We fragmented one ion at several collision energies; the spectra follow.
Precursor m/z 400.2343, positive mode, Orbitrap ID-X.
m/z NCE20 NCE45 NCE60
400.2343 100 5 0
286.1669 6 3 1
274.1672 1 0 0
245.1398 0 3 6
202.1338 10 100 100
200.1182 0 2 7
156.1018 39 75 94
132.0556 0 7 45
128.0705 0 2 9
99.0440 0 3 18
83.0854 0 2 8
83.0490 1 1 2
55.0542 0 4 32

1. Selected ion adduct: [M+H]+
2. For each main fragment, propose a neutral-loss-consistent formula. 156.1018 C8H14NO2+, 132.0556 C7H6N3+, 99.0440 C5H7O2+, 55.0542 C4H7+
3. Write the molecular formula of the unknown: C21H29N5O3
4. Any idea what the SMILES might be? n1cc(-c2noc(CN3CCC4(CC3)OCCO4)n2)ccc1N1CCCC(C)C1
